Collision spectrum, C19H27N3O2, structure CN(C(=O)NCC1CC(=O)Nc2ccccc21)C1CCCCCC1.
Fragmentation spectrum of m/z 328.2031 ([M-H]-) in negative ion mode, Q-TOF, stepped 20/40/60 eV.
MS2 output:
strong (>30%): 144.0461 146.0605 201.0659
medium (5-30%): 128.0496 328.2032
